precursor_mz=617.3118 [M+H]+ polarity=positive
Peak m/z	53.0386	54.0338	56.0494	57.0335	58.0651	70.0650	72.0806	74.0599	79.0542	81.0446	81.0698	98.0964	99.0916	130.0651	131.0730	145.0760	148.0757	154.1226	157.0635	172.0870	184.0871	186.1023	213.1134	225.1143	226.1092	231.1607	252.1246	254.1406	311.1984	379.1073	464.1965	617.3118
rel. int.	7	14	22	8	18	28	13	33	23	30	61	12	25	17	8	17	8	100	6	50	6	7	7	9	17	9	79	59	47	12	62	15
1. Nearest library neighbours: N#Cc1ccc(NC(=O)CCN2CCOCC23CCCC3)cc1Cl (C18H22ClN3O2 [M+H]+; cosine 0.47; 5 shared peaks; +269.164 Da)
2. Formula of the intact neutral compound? C33H41ClN8O2
3. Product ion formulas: 464.1965 C24H27ClN7O+, 254.1406 C14H16N5+, 252.1246 C14H14N5+, 154.1226 C9H16NO+, 81.0698 C6H9+
4. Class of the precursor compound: Piperazines
5. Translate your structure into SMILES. CCC(=O)NC1CCC(N2C(=O)N(c3ccccc3Cl)Cc3cnc(Nc4ccc(N5CCN(C)CC5)c(C)c4)nc32)CC1
6. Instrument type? Orbitrap ID-X, MSn scans merged into one pseudo-MS2
7. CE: stepped or merged NCE 20/40/45/60
